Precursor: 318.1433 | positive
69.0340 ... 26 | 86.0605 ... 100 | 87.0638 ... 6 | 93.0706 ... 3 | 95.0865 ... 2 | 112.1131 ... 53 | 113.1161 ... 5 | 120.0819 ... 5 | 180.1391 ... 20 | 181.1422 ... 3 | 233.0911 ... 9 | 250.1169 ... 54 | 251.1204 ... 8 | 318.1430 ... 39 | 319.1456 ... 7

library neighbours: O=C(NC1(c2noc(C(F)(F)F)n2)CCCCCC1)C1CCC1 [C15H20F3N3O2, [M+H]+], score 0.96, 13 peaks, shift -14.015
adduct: [M+H]+
candidate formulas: C14H18F3N3O2 (+2.9 ppm), C13H23ClF3NO2 (-2.9 ppm), C19H21ClFN (+4.3 ppm); 39 CHNOPSFCl formulas within 10 ppm
formula: C14H18F3N3O2
rdbe: 6
smiles: O=C(NC1(c2noc(C(F)(F)F)n2)CCCCCC1)C1CC1
instrument: Bruker timsTOF Pro 2
collision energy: 20 eV
ccs: 167.3
